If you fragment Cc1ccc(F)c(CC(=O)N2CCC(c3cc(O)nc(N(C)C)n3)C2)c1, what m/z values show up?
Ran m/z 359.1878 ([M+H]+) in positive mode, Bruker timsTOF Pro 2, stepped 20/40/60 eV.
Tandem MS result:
103.055 25
110.061 91
123.061 248
178.098 143
180.114 224
192.114 35
209.141 215
359.189 999
CCS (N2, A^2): 177.5
